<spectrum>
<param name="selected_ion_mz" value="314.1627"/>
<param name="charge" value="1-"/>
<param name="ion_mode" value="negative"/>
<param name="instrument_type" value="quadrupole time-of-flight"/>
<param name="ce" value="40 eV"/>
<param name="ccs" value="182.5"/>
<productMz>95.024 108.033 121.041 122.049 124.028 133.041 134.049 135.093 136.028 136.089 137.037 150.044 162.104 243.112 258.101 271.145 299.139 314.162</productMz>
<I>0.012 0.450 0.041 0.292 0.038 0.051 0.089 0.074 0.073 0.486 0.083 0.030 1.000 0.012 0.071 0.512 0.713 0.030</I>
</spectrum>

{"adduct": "[M-H]-", "neutral_mass": "315.1695", "candidate_formulas": "C16H21N5O2 (+1.4 ppm), C8H26ClN9S (-6.5 ppm), C9H26N5O5P (+9.0 ppm); 24 CHNOPSFCl formulas within 10 ppm", "formula": "C16H21N5O2", "fragments": "299.139 C15H17N5O2-, 258.101 C12H12N5O2-, 162.104 C9H12N3-, 137.037 C6H5N2O2-, 136.089 C7H10N3-, 135.093 C8H11N2-, 133.041 C7H5N2O-, 121.041 C6H5N2O-", "groups": "methoxy, pyrrolidine, pyrimidine", "name": "5-methoxy-2-{1-[2-(propan-2-yl)pyrimidin-4-yl]pyrrolidin-2-yl}-3,4-dihydropyrimidin-4-one", "smiles": "COc1cnc(C2CCCN2c2ccnc(C(C)C)n2)[nH]c1=O"}
